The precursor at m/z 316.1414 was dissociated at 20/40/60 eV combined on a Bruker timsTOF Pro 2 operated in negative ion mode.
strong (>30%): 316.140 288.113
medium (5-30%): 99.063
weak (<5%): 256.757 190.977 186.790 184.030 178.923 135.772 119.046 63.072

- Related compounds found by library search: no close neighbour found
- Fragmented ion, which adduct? [M-H]-
- Neutral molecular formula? C15H19N5O3
- Annotate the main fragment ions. 288.113 C13H14N5O3-
- Resolved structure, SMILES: CCn1cnnc1CNC(=O)C1CC(=O)N(Cc2ccco2)C1
